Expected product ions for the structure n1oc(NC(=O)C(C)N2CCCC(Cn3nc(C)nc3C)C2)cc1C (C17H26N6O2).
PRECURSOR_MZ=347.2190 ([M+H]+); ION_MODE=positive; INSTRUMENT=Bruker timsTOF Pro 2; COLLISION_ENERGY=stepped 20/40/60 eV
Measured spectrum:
ABUNDANT [above 30% of base peak]: 124.113 [C8H14N+] / 221.177 [C12H21N4+] / 347.220 [C17H27N6O2+]
LESS ABUNDANT [5-30%]: 70.066 [C4H8N+] / 250.156 [C13H20N3O2+]
LOW ABUNDANCE [below 5%]: 72.081 [C4H10N+] / 81.070 [C6H9+] / 96.081 [C6H10N+] / 112.112 [C7H14N+] / 136.087 [C7H10N3+] / 164.119 [C9H14N3+]
CCS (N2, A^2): 182.4
